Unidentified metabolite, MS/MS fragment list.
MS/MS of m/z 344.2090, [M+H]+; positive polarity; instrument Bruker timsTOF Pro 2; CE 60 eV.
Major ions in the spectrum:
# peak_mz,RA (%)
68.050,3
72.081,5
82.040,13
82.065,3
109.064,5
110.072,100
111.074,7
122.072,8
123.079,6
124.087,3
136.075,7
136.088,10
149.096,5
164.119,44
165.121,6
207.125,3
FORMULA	C18H25N5O2
SMILES	CC(C)C(NC(=O)NCCOc1ccccc1)c1nnc2n1CCC2
